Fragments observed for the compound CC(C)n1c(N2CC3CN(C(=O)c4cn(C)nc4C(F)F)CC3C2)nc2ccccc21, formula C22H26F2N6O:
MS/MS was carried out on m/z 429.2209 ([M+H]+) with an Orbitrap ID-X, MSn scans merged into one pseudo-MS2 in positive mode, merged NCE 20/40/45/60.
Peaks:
ProductMz	Intensity	Annotation
42.0338	11	C2H4N+
57.0134	7
113.0508	9	C5H6FN2+
139.0301	14	C6H4FN2O+
141.0457	100	C6H6FN2O+
159.0363	84	C6H5F2N2O+
159.0915	9	C10H11N2+
238.1087	6
266.1037	7
347.1611	20	C19H19N6O+
389.2084	14	C22H25N6O+
429.2208	47	C22H27F2N6O+
